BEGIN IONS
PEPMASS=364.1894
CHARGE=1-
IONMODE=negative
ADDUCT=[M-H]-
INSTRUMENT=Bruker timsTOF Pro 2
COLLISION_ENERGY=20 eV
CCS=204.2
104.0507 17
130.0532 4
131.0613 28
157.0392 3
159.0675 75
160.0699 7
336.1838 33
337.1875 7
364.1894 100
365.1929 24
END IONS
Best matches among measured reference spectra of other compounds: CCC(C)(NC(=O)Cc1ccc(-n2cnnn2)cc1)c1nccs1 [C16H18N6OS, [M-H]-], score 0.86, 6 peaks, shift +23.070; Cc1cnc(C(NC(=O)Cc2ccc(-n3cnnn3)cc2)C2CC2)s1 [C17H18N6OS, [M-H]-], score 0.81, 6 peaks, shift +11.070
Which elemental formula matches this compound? C19H23N7O
Can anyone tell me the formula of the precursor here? C19H22N7O-
Annotate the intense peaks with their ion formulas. 159.0675 C8H7N4-; 131.0613 C8H7N2-; 104.0507 C7H6N-
Rings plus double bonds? 12
What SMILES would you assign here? Cn1nc(C2CCCCC2)cc1NC(=O)Cc1ccc(-n2cnnn2)cc1
Identify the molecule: N-(3-cyclohexyl-1-methyl-1H-pyrazol-5-yl)-2-[4-(1H-1,2,3,4-tetrazol-1-yl)phenyl]acetamide
